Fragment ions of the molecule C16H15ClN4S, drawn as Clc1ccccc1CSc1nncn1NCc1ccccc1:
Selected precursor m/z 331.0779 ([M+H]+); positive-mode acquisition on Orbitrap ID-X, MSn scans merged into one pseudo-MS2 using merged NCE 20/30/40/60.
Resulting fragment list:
[51.0229] 161, [77.0384] 134 = C6H5+, [89.0384] 296 = C7H5+, [90.0463] 143 = C7H6+, [98.9995] 168, [106.0649] 408 = C7H8N+, [125.0150] 999 = C7H6Cl+, [331.0773] 132 = C16H16ClN4S+
